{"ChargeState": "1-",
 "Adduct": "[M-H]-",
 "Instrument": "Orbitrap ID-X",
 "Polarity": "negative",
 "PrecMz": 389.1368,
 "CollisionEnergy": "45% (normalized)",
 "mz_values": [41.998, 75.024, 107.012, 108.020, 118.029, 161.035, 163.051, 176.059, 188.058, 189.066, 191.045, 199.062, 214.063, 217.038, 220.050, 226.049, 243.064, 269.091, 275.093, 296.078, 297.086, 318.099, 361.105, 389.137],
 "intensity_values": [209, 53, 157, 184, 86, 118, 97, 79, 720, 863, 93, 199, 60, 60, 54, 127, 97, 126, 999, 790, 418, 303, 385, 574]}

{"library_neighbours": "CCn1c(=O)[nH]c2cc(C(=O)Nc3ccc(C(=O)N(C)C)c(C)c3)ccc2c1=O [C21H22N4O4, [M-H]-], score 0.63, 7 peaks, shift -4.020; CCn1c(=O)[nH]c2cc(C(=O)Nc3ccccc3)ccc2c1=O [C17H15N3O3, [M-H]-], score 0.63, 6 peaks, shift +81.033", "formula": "C20H18N6O3", "fragments": "297.086 C14H11N5O3-, 296.078 C14H10N5O3-, 189.066 C10H9N2O2-", "diagnostic_ions": "41.998 = cyanate", "smiles": "CCn1c(=O)[nH]c2cc(C(=O)Nc3cnn(Cc4cccnc4)c3)ccc2c1=O"}
